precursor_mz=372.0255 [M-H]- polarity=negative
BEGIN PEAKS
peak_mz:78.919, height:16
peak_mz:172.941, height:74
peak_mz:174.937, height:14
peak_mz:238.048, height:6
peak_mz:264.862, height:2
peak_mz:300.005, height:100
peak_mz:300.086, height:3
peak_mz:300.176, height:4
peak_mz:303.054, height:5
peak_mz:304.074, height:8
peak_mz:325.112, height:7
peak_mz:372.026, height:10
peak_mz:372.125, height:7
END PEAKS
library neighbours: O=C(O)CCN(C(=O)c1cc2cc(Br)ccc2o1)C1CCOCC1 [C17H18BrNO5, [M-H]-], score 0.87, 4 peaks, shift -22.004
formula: C15H17BrFNO4
fragments: 300.005 C12H12BrFNO2-; 172.941 C6H3BrF-; 78.919 Br-
diagnostic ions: 78.919 = bromide
smiles: O=C(O)CCN(CC1CCCO1)C(=O)c1ccc(Br)c(F)c1
name: 3-[1-(4-bromo-3-fluorophenyl)-N-[(oxolan-2-yl)methyl]formamido]propanoic acid
instrument: Bruker timsTOF Pro 2
collision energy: stepped 20/40/60 eV
ccs: 187.6
